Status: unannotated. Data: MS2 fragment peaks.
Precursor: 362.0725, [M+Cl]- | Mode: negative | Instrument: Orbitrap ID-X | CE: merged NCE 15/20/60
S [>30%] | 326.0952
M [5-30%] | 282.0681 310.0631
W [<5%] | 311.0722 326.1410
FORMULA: C19H18ClNO2
RDBE: 11
GROUPS: ketone; methoxy; aniline nitrogen; benzene ring; aryl chloride
NAME: 3-(4-chloroanilino)-5-(4-methoxyphenyl)-2-cyclohexen-1-one
SMILES: COc1ccc(C2CC(=O)C=C(Nc3ccc(Cl)cc3)C2)cc1
